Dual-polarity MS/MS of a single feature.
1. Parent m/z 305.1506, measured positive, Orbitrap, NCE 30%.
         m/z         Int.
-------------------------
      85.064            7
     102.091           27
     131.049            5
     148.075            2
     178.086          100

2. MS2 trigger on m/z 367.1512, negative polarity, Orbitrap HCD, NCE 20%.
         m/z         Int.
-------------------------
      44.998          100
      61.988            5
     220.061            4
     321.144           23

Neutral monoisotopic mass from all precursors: 322.1539 from 305.1506 as [M+H-H2O]+, 322.1530 from 367.1512 as [M+HCOO]-.
Formula	C16H22N2O5
Fragments	from the [M+H-H2O]+ precursor, 178.086 C10H12NO2+; 131.049 C9H7O+; 102.091 C5H12NO+; 85.064 C5H9O+
Smiles	CC(O)(CNC(=O)NC1CCOCC1)c1ccc2c(c1)OCO2
